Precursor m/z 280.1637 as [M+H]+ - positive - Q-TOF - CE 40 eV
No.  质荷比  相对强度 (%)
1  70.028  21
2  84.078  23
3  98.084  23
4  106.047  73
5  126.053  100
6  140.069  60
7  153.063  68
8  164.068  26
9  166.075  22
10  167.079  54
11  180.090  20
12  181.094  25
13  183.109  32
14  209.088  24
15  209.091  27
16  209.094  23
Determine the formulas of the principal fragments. 209.091 C8H12F3N2O+, 183.109 C7H14F3N2+, 167.079 C6H10F3N2+, 164.068 C7H9F3N+, 153.063 C5H8F3N2+, 140.069 C5H9F3N+, 126.053 C4H7F3N+, 106.047 C4H6F2N+. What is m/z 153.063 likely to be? C5H8F3N2+. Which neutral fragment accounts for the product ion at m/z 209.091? C4H9N. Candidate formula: C12H20F3N3O. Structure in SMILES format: CC1CC1NC(=O)N1CCN(CC(F)(F)F)C(C)C1. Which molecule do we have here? 3-methyl-N-(2-methylcyclopropyl)-4-(2,2,2-trifluoroethyl)piperazine-1-carboxamide.
